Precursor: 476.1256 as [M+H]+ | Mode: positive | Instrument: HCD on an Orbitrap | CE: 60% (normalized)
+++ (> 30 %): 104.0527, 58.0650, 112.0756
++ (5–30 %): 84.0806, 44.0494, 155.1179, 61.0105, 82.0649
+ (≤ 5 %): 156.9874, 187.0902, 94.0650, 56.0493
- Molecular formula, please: C20H30ClN3O2S3
- Which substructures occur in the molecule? amide, tertiary amine, thioether, benzene ring, piperidine, aryl chloride
- Structure, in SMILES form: C1CC(C(=O)NCCSSCCN(C)C)CCN1C(=O)CSc1ccc(Cl)cc1
- Name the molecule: 6H05
